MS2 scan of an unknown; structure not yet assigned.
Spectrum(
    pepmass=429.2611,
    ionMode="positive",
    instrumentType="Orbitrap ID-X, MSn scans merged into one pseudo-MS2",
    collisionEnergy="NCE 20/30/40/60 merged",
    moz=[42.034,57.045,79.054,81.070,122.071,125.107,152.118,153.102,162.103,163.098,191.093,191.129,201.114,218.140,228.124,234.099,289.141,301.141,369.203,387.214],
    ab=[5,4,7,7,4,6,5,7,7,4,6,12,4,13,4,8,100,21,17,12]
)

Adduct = [M+H]+
Precursor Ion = C22H33N6O3+
Fragments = 369.203 C19H25N6O2+; 301.141 C14H17N6O2+; 289.141 C13H17N6O2+
Formula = C22H32N6O3
Rdbe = 10
Smiles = CCc1cc(CC)n(-c2nc3c(c(=O)n(CC(=O)C(C)(C)C)c(=O)n3C)n2C(C)C)n1
